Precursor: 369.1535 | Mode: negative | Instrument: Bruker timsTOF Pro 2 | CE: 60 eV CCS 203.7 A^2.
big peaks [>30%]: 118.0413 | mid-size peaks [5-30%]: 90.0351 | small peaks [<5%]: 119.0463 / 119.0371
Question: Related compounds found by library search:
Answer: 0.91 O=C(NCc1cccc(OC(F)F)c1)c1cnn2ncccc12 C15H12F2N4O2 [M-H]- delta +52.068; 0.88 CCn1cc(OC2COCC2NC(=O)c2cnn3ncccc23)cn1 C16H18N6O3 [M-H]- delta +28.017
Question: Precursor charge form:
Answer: [M-H]-
Question: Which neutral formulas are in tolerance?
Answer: C20H20F2N4O (+0.7 ppm), C12H24F2N6O3S (+2.5 ppm), C17H26F4O2S (+4.9 ppm), C18H22N6OS (+8.6 ppm); 80 CHNOPSFCl formulas within 10 ppm
Question: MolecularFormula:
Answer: C20H20F2N4O
Question: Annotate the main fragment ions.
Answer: 118.0413 C6H4N3-, 90.0351 C6H4N-
Question: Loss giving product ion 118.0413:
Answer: C14H15F2NO
Question: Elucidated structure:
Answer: O=C(NCC1CCC(F)(F)C1)c1ccc(Cn2nnc3ccccc32)cc1
